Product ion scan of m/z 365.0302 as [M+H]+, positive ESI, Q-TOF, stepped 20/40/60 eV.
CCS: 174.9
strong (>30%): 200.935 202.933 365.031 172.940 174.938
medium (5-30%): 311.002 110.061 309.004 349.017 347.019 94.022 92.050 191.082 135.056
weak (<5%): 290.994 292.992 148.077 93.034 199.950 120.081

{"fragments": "347.019 C16H13BrFN2O+; 309.004 C13H11BrFN2O+; 200.935 C7H3BrFO+; 172.940 C6H3BrF+; 94.022 C6H3F+", "neutral_losses": "H2O (water) to 347.019", "formula": "C16H14BrFN2O2", "smiles": "CCC(=O)Nc1cccc(NC(=O)c2ccc(F)cc2Br)c1"}
